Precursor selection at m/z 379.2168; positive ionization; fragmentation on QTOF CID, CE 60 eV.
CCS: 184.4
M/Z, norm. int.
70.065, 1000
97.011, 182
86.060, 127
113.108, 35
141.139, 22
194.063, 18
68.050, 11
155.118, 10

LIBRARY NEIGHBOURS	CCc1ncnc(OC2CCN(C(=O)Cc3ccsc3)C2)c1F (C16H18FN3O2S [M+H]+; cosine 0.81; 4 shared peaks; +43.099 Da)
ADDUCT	[M+H]+
CANDIDATE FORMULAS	C16H31FN4O3S (-1.5 ppm), C19H30N4O2S (+1.5 ppm), C11H29ClF2N8O2 (+6.7 ppm), C16H31F5N2S (-8.7 ppm); 50 CHNOPSFCl formulas within 10 ppm
FORMULA	C19H30N4O2S
PRECURSOR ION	C19H31N4O2S+
FRAGMENTS	97.011 C5H5S+, 86.060 C4H8NO+, 70.065 C4H8N+
DIAGNOSTIC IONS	70.065 = pyrrolinium (proline/pyrrolidine immonium)
RDBE	7
GROUPS	amide; tertiary amine; piperazine; pyrrolidine; thiophene
SMILES	N1(C(=O)Cc2cccs2)CCCC1C(=O)NCCCN1CCN(C)CC1
